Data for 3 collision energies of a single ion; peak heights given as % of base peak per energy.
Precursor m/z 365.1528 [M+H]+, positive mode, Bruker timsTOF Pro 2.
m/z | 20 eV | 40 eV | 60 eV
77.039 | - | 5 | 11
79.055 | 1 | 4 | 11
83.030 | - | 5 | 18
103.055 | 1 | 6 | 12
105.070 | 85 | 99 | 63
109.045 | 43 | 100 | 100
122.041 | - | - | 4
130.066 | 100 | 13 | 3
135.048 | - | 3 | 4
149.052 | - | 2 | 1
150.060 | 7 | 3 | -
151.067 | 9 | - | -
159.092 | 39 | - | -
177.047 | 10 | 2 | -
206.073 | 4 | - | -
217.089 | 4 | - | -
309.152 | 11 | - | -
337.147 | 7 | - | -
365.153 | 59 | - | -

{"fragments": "109.045 C7H6F+, 105.070 C8H9+, 103.055 C8H7+", "formula": "C19H17FN6O", "smiles": "Cc1ccc(Cc2nnn(Cc3nc(Cc4cccc(F)c4)no3)n2)cc1"}
